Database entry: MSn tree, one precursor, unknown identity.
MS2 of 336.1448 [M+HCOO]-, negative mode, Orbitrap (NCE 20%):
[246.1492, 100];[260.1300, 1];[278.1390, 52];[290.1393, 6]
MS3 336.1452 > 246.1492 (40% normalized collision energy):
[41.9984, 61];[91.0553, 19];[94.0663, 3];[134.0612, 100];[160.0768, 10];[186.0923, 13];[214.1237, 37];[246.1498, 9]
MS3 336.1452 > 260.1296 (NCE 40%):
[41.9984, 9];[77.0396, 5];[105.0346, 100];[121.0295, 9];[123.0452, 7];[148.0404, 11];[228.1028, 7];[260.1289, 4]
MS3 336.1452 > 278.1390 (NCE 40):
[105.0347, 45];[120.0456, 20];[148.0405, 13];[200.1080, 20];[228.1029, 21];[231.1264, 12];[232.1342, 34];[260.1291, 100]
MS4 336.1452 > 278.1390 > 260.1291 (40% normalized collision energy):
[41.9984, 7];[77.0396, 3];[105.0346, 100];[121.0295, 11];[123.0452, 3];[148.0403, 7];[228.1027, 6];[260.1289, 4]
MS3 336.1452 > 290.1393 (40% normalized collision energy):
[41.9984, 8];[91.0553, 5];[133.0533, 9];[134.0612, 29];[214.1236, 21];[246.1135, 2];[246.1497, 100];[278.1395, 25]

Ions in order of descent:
C17H22NO6- -(C2H2O4)-> C15H20NO2-
C17H22NO6- -(C2H4O3)-> C15H18NO3-
C17H22NO6- -(C2H2O2)-> C15H20NO4- -(H2O)-> C15H18NO3-
C17H22NO6- -(CH2O2)-> C16H20NO4-
Formula	C16H21NO4
Smiles	C(=O)(NC1CCCCC1OC)c1cccc(CC(=O)O)c1
